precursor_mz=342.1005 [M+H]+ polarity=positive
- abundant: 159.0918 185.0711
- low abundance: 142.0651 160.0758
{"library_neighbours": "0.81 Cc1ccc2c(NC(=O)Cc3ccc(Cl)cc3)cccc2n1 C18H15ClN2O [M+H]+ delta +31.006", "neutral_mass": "341.0931", "candidate_formulas": "C18H16ClN3O2 (+0.3 ppm), C16H15N5O2S (-4.2 ppm), C14H9F2N9 (-4.9 ppm); 37 CHNOPSFCl formulas within 5 ppm", "formula": "C18H16ClN3O2", "fragments": "185.0711 C11H9N2O+; 159.0918 C10H11N2+", "class": "Organoheterocyclic compounds > Quinolines and derivatives", "smiles": "c1(OC)ccc(Cl)cc1NC(=O)Nc1cc(C)nc2ccccc12", "instrument": "Orbitrap ID-X", "collision_energy": "NCE 60"}
